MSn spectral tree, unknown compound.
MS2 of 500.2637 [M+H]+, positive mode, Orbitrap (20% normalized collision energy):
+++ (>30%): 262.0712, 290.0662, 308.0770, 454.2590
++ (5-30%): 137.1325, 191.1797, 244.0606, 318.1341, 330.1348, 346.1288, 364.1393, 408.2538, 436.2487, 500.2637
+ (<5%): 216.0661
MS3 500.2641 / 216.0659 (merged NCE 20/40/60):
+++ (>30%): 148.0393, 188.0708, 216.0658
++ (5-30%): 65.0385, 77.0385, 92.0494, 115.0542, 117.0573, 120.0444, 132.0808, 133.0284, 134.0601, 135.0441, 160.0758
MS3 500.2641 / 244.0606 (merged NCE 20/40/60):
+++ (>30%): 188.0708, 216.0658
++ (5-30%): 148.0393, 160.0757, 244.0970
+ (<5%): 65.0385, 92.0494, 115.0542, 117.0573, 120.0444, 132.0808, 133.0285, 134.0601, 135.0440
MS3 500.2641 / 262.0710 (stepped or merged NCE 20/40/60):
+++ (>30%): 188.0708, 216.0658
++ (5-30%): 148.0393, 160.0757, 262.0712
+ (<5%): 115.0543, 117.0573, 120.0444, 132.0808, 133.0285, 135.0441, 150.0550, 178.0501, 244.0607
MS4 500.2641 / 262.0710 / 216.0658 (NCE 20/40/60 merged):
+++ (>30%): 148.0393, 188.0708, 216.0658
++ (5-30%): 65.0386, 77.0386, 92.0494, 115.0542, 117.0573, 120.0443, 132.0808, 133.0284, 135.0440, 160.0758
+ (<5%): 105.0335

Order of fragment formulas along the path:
C28H38NO7+, minus C16H28O4 gives C12H10NO3+
C28H38NO7+, minus C15H28O3 gives C13H10NO4+
C28H38NO7+, minus C15H26O2 gives C13H12NO5+, minus CH2O2 gives C12H10NO3+
Elemental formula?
C28H37NO7
Which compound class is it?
Amino acids, peptides, and analogues
Resolved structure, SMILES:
CC(C)=CCCC(C)=CCCC(C)=CCc1c(O)cc2c(c1O)CN(C(CCC(=O)O)C(=O)O)C2=O
